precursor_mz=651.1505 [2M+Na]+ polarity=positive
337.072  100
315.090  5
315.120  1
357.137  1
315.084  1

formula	C15H11FN4O3
instrument	Bruker timsTOF Pro 2
collision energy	40 eV
ccs	223.6
